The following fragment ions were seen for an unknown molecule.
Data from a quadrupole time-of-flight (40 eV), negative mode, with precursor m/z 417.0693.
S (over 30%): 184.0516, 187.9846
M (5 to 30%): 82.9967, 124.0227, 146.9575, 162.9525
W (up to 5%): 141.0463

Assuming [M-H]-, what neutral mass results? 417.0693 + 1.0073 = 418.0766 Da.
Of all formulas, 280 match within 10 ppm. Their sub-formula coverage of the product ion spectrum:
C17H20ClFN2O5S +0.1 ppm, 100%
C18H18N4O4S2 -0.9 ppm, 100%
C13H19ClN8O2S2 +1.2 ppm, 100%
C15H22ClF2O7P +1.4 ppm, 100%
Equal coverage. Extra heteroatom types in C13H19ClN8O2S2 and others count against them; C18H18N4O4S2 stands (-0.9 ppm, RDBE 12).
Fragment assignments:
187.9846 C6H6NO2S2-, loss of C12H11N3O2
184.0516 C10H6N3O-, loss of C8H11NO3S2
146.9575 C4H3O2S2-, loss of C14H14N4O2
82.9967 C4H3S-, loss of C14H14N4O4S
Compound: O=C(Nc1cccc(-c2ccn[nH]2)c1)c1sccc1S(=O)(=O)N1CCOCC1; Formula: C18H18N4O4S2
